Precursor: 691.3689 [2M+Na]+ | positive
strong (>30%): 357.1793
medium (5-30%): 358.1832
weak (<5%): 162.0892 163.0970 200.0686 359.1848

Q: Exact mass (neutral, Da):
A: 334.1893
Q: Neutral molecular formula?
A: C18H26N2O4
Q: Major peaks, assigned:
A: 357.1793 C18H26N2NaO4+
Q: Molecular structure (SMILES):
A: CCNC(=O)C1(NC(=O)CCOc2ccc(OC)cc2)CCCC1
Q: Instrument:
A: Bruker timsTOF Pro 2
Q: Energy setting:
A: 60 eV
Q: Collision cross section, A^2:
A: 267.3
